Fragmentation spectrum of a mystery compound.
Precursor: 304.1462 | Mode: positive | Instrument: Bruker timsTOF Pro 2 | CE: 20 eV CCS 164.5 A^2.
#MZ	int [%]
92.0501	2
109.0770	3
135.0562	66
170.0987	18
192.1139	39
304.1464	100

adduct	[M+H]+
formula	C16H18FN3O2
rdbe	9
smiles	CC(CNC(=O)NCc1cccnc1)Oc1cccc(F)c1
